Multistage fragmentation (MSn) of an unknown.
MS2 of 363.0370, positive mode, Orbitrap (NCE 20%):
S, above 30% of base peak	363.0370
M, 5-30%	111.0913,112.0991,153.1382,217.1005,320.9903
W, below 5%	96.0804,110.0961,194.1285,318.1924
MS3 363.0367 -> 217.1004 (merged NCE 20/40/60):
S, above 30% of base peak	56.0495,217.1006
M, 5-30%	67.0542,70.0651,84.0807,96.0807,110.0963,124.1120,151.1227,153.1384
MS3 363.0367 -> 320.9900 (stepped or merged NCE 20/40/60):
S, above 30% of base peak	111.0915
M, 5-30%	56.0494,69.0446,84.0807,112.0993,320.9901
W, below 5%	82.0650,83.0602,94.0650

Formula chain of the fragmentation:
C13H20BrN2O3S+ -(C4H3BrO)-> C9H17N2O2S+
C13H20BrN2O3S+ -(C3H6)-> C10H14BrN2O3S+
{"adduct": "[M+H]+", "formula": "C13H19BrN2O3S", "smiles": "CC1CC(N2CCCC2)CN1S(=O)(=O)c1occc1Br"}
